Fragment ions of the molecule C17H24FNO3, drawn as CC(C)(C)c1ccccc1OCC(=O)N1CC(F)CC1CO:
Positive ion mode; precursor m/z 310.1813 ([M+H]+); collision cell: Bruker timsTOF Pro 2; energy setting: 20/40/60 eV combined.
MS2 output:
strong [30-100%]: 254.120
medium [5-30%]: 77.039 91.054 102.072 107.050 121.065 132.083 236.109 310.183
weak [0-5%]: 82.066 120.082 130.067 143.075
